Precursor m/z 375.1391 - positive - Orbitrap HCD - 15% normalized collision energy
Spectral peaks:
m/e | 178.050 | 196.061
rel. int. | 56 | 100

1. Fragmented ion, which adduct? [M+NH4]+
2. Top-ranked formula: C15H19NO9
3. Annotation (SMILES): COc1ccc2c(c1)OC(OC1OC(CO)C(O)C(O)C1O)C(=O)N2
4. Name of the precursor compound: (2S,3R,4S,5S,6R)-2-[[(2R)-3-hydroxy-7-methoxy-2H-1,4-benzoxazin-2-yl]oxy]-6-(hydroxymethyl)oxane-3,4,5-triol
5. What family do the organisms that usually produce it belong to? Poaceae
